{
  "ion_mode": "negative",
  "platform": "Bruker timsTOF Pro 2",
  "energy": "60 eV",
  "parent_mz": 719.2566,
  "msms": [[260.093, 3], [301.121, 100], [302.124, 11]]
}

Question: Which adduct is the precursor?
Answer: [2M-H]-
Question: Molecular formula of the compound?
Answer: C18H20N2O6
Question: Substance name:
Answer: 2-(4-{[4-(3-methyl-1,2-oxazol-5-yl)oxan-4-yl]carbamoyl}phenoxy)acetic acid
Question: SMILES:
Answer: Cc1cc(C2(NC(=O)c3ccc(OCC(=O)O)cc3)CCOCC2)on1
